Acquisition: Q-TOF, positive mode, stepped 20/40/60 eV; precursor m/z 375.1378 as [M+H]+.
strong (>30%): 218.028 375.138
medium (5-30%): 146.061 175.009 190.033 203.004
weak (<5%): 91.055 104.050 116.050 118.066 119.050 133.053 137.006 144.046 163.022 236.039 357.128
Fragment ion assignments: 218.028 C11H8NO2S+; 203.004 C10H5NO2S+; 190.033 C10H8NOS+; 175.009 C9H5NOS+; 146.061 C9H8NO+
Loss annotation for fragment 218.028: C8H15NO2
Which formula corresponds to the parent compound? C19H22N2O4S
Which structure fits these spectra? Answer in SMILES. c1(C(=O)N2CCCC(CCC(=O)O)C2)csc(-c2ccccc2OC)n1
